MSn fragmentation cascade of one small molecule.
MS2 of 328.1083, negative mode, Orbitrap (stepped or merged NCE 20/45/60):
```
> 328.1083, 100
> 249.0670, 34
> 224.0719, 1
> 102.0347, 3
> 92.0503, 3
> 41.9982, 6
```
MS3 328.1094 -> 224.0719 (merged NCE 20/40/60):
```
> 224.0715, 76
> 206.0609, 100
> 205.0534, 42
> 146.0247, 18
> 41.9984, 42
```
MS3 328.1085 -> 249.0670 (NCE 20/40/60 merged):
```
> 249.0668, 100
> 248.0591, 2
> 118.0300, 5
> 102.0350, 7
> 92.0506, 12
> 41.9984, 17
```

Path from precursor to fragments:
C20H14N3O2- -(C5H5N)-> C15H9N2O2-
Adduct: [M-H]-. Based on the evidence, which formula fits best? C20H15N3O2. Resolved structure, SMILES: O=C(Nc1ccc(N2Cc3ccccc3C2=O)cc1)c1cccnc1.
